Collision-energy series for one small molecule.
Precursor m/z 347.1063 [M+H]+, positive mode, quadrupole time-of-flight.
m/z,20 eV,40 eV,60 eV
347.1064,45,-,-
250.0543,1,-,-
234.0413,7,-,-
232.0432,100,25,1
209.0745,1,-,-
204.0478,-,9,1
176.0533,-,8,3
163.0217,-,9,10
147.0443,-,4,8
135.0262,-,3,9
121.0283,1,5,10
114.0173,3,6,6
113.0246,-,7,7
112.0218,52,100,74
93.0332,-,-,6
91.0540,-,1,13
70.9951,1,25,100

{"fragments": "232.0432 C12H10NO2S+; 112.0218 C5H6NS+; 91.0540 C7H7+", "formula": "C17H18N2O4S", "name": "1-{3-[(2-methyl-1,3-thiazol-4-yl)methoxy]benzoyl}pyrrolidine-3-carboxylic acid", "smiles": "Cc1nc(COc2cccc(C(=O)N3CCC(C(=O)O)C3)c2)cs1"}
